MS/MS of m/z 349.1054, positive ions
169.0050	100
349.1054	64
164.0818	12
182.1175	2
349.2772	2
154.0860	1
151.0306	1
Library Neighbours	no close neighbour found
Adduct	[M+H]+
Formula	C16H17ClN4O3
Fragments	169.0050 C8H6ClO2+, 164.0818 C8H10N3O+
Groups	amide, methoxy, benzene ring, pyrrolidine, pyrimidine, aryl chloride
Smiles	COc1cc(C(=O)NC2CCN(c3cc(=O)[nH]cn3)C2)ccc1Cl
Instrument	Orbitrap ID-X
Collision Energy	20% (normalized)
